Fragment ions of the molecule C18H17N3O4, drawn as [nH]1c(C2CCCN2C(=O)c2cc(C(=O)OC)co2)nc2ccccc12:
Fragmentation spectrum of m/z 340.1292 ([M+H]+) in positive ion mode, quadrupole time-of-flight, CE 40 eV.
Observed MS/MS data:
+++ (30-100%): m/z 171.092
++ (5-30%): m/z 153.019 / 156.069
+ (0-5%): m/z 119.061 / 169.077 / 120.993
